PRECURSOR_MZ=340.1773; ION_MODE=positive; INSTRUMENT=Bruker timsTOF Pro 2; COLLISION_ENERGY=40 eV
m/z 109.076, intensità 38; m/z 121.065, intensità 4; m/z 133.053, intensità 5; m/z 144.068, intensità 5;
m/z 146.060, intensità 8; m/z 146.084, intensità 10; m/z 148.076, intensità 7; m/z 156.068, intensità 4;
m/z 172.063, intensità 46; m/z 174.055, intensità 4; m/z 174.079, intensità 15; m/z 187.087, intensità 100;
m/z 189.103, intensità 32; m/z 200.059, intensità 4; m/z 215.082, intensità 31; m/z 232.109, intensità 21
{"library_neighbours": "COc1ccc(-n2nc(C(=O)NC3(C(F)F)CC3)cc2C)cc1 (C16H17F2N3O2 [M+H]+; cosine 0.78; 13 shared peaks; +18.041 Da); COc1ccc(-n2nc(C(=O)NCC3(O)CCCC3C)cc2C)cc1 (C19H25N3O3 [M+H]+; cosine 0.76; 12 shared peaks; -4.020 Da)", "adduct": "[M+H]+", "candidate_formulas": "C18H21N5O2 (+1.5 ppm), C13H21F4N5O (+5.3 ppm), C18H26FNO2S (+9.4 ppm), C10H22FN7O5 (+10.0 ppm); 34 CHNOPSFCl formulas within 10 ppm", "formula": "C18H21N5O2", "smiles": "c1cc(-n2nc(C(=O)NC(C)c3cnn(C)c3)cc2C)ccc1OC"}
